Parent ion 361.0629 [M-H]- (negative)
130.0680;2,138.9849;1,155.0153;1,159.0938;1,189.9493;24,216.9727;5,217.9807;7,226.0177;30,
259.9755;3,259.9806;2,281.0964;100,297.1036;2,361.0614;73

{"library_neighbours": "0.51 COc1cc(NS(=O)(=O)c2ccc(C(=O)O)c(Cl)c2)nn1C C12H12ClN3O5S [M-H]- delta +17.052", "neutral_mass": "362.0703", "candidate_formulas": "C14H19ClN2O5S (-0.4 ppm), C11H17ClF2N2O7 (+2.6 ppm), C8H14F4N8S2 (-4.8 ppm), C18H8F2N6O (-7.2 ppm); 145 CHNOPSFCl formulas within 10 ppm", "formula": "C14H19ClN2O5S", "fragments": "281.0964 C13H17N2O3S-, 226.0177 C9H8NO4S-, 189.9493 C6H3ClO3S-", "rdbe": "6", "smiles": "CC(CN1CCOCC1)NS(=O)(=O)c1ccc(C(=O)O)c(Cl)c1", "instrument": "Bruker timsTOF Pro 2", "collision_energy": "40 eV", "ccs": "179.2"}
